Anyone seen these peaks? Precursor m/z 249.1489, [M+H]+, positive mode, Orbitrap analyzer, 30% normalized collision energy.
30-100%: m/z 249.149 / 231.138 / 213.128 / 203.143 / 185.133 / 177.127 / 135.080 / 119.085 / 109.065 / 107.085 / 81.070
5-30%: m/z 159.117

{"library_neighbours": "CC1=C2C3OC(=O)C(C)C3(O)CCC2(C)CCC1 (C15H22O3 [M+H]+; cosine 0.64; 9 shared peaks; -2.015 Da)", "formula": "C15H20O3", "fragments": "177.127 C12H17O+; 135.080 C9H11O+; 107.085 C8H11+", "smiles": "C=C(C(=O)O)C1CCC(C)C2CC(=O)C(C)=C2C1", "name": "Rupestonic acid", "main_family": "Asteraceae"}
